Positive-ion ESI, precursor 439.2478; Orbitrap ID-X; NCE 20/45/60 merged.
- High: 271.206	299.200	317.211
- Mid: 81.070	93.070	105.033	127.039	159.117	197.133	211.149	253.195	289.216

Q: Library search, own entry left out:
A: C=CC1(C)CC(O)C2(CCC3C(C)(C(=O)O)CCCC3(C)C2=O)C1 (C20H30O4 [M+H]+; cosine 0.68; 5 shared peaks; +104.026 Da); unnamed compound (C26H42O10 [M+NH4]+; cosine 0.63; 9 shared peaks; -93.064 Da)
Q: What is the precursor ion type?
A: [M+H-H2O]+
Q: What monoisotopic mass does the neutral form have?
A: 456.2512
Q: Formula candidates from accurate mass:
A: C27H36O6 (-0.2 ppm), C23H32F4N4O (-0.3 ppm), C24H37FO7 (-2.7 ppm); 56 CHNOPSFCl formulas within 5 ppm
Q: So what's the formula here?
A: C27H36O6
Q: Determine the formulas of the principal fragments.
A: 317.211 C20H29O3+, 299.200 C20H27O2+, 289.216 C19H29O2+, 271.206 C19H27O+, 253.195 C19H25+
Q: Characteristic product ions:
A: 105.033 = benzoyl
Q: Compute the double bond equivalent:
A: 10
Q: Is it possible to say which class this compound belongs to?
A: Diterpenoids
Q: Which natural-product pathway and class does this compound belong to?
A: Terpenoids > Diterpenoids > Labdane diterpenoids
Q: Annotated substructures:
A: carboxylic acid, ester, alcohol, benzene ring
Q: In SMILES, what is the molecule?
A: C=C1C(O)C(OC(=O)c2ccccc2)C2C(C)(C(=O)O)CCCC2(C)C1CCC(C)=CCO
Q: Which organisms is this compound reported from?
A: Scoparia dulcis
